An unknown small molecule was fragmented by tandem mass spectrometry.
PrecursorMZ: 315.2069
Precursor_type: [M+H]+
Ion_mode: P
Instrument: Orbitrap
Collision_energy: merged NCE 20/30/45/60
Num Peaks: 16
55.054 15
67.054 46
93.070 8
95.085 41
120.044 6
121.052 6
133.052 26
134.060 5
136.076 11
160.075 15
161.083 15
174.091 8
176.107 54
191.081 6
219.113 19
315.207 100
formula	C19H26N2O2
groups	amide, methoxy, aniline nitrogen, benzene ring, pyrrolidine
smiles	COc1ccccc1N1CCC(NC(=O)C(C2CC2)C2CC2)C1
